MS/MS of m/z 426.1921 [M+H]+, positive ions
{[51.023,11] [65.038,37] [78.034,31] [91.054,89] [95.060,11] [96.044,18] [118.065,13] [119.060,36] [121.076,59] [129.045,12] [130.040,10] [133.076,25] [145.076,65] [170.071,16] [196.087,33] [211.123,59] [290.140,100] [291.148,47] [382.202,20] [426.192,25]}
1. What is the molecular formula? C25H23N5O2
2. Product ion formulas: 290.140 C17H16N5+, 145.076 C9H9N2+, 121.076 C7H9N2+, 119.060 C7H7N2+, 91.054 C7H7+
3. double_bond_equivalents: 17
4. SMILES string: c1(N2CCN(c3nc4ccccc4nc3C(=O)OCc3ccccc3)CC2)ccccn1
5. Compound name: BENZYL 3-[4-(PYRIDIN-2-YL)PIPERAZIN-1-YL]QUINOXALINE-2-CARBOXYLATE
6. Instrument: Orbitrap ID-X, MSn scans merged into one pseudo-MS2
7. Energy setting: NCE 20/30/40/60 merged
